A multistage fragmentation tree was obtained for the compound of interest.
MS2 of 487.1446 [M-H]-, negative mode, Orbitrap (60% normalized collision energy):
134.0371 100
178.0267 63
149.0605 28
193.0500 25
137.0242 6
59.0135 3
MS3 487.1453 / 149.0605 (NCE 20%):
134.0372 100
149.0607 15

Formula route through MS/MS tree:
C21H27O13-, minus C12H18O11 gives C9H9O2-
Chemical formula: C21H28O13. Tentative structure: COc1cc(C=CC(=O)O)ccc1OC1OC(CO)C(O)C(O)C1OC1OCC(O)(CO)C1O.
